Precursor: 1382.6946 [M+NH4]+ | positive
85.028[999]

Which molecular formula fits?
C65H104O30
Ring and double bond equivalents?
14
Ontology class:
Prenol lipids / Terpene glycosides
Annotation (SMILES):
CCCC=CC(=O)OC1CC(C)(C)CC2C13C(O)CC1(C)C4(C)CCC5C(C)(C)C(OC6OC(C(=O)O)C(O)C(OC7OC(CO)C(O)C(O)C7OC7OC(C)C(O)C(O)C7OC7OCC(O)(CO)C7O)C6OC6OC(CO)C(O)C(O)C6O)CCC5(C)C4CCC21OC3O
MS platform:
Orbitrap ID-X
Energy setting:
NCE 60
